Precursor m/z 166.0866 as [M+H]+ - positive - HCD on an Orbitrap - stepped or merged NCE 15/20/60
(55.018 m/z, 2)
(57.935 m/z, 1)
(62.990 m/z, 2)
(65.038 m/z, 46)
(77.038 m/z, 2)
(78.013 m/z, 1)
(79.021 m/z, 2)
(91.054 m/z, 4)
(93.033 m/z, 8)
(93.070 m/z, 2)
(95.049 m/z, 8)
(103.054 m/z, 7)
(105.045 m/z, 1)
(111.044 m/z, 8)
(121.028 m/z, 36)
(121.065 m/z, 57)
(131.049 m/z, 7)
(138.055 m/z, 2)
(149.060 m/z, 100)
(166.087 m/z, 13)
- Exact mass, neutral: 165.0790
- Possible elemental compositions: C9H11NO2 (+2.1 ppm), C6H12FNO3 (-4.8 ppm)
- Which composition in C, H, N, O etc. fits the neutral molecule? C9H11NO2
- What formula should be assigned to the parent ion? C9H12NO2+
- Assigned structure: CCOc1ccccc1C(N)=O
- Name: 2-ETHOXYBENZAMIDE
